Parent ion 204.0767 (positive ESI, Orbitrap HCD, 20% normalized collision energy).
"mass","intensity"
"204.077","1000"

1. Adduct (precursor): [M+H]+
2. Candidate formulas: C10H9N3O2 (-0.3 ppm), C7H13ClF3N (+2.8 ppm), C5H10ClN7 (+4.0 ppm), C5H12F3N3S (-4.8 ppm)
3. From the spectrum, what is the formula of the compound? C10H9N3O2
